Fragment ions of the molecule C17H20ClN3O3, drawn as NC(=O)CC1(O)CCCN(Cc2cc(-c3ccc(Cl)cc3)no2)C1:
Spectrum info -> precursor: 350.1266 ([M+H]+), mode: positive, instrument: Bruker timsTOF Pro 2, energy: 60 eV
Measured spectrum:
> 30 % | 79.054 [C6H7+],81.069 [C6H9+],96.081 [C6H10N+],108.081 [C7H10N+],111.000 [C6H4Cl+],112.076 [C6H10NO+],124.076 [C7H10NO+],136.077 [C8H10NO+],138.011,153.103 [C8H13N2O+],164.026 [C9H7ClN+]
